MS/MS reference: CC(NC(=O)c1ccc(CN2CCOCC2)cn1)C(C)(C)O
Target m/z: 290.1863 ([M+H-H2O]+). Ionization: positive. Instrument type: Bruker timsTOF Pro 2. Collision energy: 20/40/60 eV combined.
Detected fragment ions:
#mz	norm. int.	label
290.187	87	C16H24N3O2+
272.177	4	C16H22N3O+
222.124	16	C11H16N3O2+
205.134	61	C12H17N2O+
205.097	11	C11H13N2O2+
187.122	5	C12H15N2+
177.103	13	C10H13N2O+
137.071	22	C7H9N2O+
120.046	6	C7H6NO+
100.076	100	C5H10NO+
92.051	9	C6H6N+
72.082	5	C4H10N+
CCS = 171.4
